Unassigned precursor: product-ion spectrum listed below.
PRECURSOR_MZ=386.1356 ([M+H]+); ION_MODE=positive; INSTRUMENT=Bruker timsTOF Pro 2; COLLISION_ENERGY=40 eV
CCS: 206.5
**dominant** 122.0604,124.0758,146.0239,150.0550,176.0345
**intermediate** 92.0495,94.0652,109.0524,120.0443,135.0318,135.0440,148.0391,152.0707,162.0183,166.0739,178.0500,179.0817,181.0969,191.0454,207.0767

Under [M+H]+, neutral M equals 386.1356 - 1.0073 = 385.1283 Da.
Taking C19H19N3O6 from the 118 candidates at 10 ppm (+2.4 ppm error, RDBE 12).
Product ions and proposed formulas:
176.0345 C9H6NO3+, loss of C10H14N2O3
150.0550 C8H8NO2+, loss of C11H12N2O4
146.0239 C8H4NO2+, loss of C11H16N2O4
124.0758 C7H10NO+, loss of C12H10N2O5
122.0604 C7H8NO+, loss of C12H12N2O5
Fragment-to-structure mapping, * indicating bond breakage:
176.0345 *C(=O)Nc1ccc(C(=O)OC)cc1
150.0550 *Nc1ccc(C(=O)OC)cc1
124.0758 *Nc1cc(*)ccc1OC
122.0604 *Nc1cc(*)ccc1OC
Verdict: CNC(=O)c1ccc(OC)c(NC(=O)C(=O)Nc2ccc(C(=O)OC)cc2)c1 (formula C19H19N3O6).
